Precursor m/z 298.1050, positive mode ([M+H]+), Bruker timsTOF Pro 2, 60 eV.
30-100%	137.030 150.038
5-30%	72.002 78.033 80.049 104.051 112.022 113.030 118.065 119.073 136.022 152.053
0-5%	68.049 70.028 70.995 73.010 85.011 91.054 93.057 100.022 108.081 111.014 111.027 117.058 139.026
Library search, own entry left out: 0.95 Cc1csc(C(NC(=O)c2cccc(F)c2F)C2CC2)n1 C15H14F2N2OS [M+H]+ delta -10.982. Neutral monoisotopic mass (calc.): 297.0970. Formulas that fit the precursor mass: C10H20NO7P (-0.1 ppm), C10H20FN3O2S2 (-1.3 ppm), C13H19N3OS2 (+2.6 ppm); 38 CHNOPSFCl formulas within 10 ppm. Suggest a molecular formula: C13H19N3OS2. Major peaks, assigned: 152.053 C8H10NS+; 150.038 C8H8NS+; 137.030 C7H7NS+. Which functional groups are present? urea, thioether, thiazole. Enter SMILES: Cc1csc(C(NC(=O)N2CCSCC2)C2CC2)n1.
